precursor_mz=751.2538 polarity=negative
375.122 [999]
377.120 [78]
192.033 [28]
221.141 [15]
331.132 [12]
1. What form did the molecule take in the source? [2M-H]-
2. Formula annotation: C18H21ClN4O3
3. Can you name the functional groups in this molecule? carboxylic acid; amide; benzene ring; piperidine; aryl chloride
4. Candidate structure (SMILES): Cc1nc(C(=O)N2CCCC(CCC(=O)O)C2)nn1-c1ccc(Cl)cc1
5. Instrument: Bruker timsTOF Pro 2
6. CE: 20/40/60 eV combined
7. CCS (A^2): 263.4
